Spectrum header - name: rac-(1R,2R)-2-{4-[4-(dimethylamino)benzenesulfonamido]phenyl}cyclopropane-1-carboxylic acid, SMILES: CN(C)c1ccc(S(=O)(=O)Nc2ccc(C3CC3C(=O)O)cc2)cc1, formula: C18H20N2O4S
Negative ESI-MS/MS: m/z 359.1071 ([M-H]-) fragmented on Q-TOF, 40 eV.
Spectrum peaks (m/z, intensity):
strong (>30%): 299.0868 [C16H15N2O2S-] 184.0434 [C8H10NO2S-] 315.1181 [C17H19N2O2S-]
medium (5-30%): 170.0288 [C7H8NO2S-] 120.0825 [C8H10N-] 274.0778 [C14H14N2O2S-] 235.1243 168.0125 [C7H6NO2S-]
